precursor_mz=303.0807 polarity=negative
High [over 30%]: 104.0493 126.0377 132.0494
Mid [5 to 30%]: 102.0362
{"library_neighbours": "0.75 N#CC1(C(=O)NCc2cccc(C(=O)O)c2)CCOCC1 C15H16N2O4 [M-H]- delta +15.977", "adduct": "[M-H]-", "neutral_mass": "304.0882", "formula": "C15H16N2O3S", "name": "2-{4-[2-(propan-2-yl)-1,3-thiazole-5-amido]phenyl}acetic acid", "smiles": "CC(C)c1ncc(C(=O)Nc2ccc(CC(=O)O)cc2)s1", "instrument": "Bruker timsTOF Pro 2", "collision_energy": "60 eV", "ccs": "187.7"}
